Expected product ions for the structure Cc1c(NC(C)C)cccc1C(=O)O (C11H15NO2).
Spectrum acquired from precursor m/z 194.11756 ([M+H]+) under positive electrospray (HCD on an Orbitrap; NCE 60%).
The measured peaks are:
* 41.03840 = 0.085 = C3H5+
* 43.05402 = 0.078 = C3H7+
* 65.03824 = 0.035
* 77.03813 = 0.052 = C6H5+
* 79.05379 = 0.166 = C6H7+
* 91.05379 = 0.164 = C7H7+
* 93.05687 = 1.000 = C6H7N+
* 95.04866 = 0.087 = C6H7O+
* 106.06467 = 0.109 = C7H8N+
* 107.07250 = 0.053 = C7H9N+
* 108.08034 = 0.139 = C7H10N+
* 134.05972 = 0.025 = C8H8NO+
* 152.07027 = 0.023 = C8H10NO2+
